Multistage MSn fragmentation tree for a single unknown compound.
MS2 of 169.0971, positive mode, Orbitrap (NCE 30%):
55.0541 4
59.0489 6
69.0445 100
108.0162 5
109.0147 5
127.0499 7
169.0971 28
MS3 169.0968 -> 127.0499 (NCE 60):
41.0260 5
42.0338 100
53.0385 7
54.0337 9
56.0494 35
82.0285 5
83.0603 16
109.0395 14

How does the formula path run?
C8H13N2O2+ -(C3H6)-> C5H7N2O2+
Question: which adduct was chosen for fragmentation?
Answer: [M+H]+
Question: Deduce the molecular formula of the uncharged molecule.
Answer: C8H12N2O2
Question: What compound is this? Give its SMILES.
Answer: CC(C)C(C(=O)O)n1ccnc1
